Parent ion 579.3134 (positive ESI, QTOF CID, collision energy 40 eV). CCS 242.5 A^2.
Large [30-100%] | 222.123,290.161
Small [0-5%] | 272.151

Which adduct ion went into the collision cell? [2M+H]+. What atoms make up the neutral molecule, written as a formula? C14H19N5O2. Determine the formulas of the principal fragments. 290.161 C14H20N5O2+, 222.123 C11H16N3O2+. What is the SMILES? CCc1nc(C2CCCN2C(=O)CCn2ccnc2)no1.
